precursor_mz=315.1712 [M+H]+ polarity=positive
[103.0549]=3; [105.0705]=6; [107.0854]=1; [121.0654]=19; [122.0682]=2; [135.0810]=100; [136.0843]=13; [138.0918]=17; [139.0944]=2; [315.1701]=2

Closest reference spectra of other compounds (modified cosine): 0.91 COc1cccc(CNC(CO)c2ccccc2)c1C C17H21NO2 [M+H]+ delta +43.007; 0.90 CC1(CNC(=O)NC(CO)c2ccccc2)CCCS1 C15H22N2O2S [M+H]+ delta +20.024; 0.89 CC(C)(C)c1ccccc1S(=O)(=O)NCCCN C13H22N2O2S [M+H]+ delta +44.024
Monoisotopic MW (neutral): 314.1630
Top-ranked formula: C18H22N2O3
Groups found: alcohol, methoxy, urea, benzene ring
SMILES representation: COc1cc(C)ccc1CNC(=O)NC(CO)c1ccccc1
MS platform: Bruker timsTOF Pro 2
Collision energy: 20 eV
Collision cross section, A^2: 175.2
